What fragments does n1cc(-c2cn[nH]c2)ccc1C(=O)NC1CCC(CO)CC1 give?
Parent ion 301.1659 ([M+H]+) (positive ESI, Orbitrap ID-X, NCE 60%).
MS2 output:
M/Z        INTENSITY  label
================================
55.0540    71         C4H7+
67.0539    235        C5H7+
90.0335    28         C6H4N+
93.0695    42         C7H9+
95.0852    164        C7H11+
117.0445   65         C7H5N2+
135.0551   25         C7H7N2O+
144.0554   577        C8H6N3+
162.0661   999
171.0666   39         C9H7N4+
190.0612   61
